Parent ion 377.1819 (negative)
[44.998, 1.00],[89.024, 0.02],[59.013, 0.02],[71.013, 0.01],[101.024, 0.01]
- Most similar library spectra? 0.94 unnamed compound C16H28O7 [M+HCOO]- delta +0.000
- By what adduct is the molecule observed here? [M+HCOO]-
- Candidate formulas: C16H28O7 (+0.6 ppm), C10H21FN10O2 (+1.2 ppm), C15H26F2N4S (-2.8 ppm), C17H29FO3S (+4.7 ppm); 15 CHNOPSFCl formulas within 5 ppm
- Molecular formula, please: C16H28O7
- Count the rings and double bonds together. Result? 3
- Elucidated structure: CC(C)C1(OC2OC(CO)C(O)C(O)C2O)CC=C(CO)CC1
- Proposed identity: (2R,3S,4S,5R,6S)-2-(hydroxymethyl)-6-[4-(hydroxymethyl)-1-propan-2-ylcyclohex-3-en-1-yl]oxyoxane-3,4,5-triol
- Which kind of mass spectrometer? Orbitrap ID-X
- CE: NCE 30%
